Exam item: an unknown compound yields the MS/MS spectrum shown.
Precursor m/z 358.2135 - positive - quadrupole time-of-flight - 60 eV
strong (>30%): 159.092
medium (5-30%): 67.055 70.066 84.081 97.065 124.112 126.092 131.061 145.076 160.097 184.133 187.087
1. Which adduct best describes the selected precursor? [M+H]+
2. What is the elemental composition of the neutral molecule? C20H27N3O3
3. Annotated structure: C(C)c1nc2ccccc2n1CC(=O)N1CC(C)OC2(CCOCC2)C1
4. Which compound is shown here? 2-(2-ethyl-1H-1,3-benzodiazol-1-yl)-1-{2-methyl-1,9-dioxa-4-azaspiro[5.5]undecan-4-yl}ethan-1-one
